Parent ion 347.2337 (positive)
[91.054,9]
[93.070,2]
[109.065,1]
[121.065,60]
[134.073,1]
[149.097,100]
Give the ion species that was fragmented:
[M+H]+
Which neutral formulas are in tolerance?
C20H30N2O3 (+2.3 ppm), C10H28F2N8O3 (+3.4 ppm), C18H27FN6 (-4.9 ppm), C15H28F2N6O (-8.2 ppm); 19 CHNOPSFCl formulas within 10 ppm
Formula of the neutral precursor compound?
C20H30N2O3
Connectivity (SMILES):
COc1ccccc1C(C)(C)C(=O)N1CCN(C2CCCC2O)CC1
Instrument:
Bruker timsTOF Pro 2
Collision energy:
40 eV
CCS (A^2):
178.4
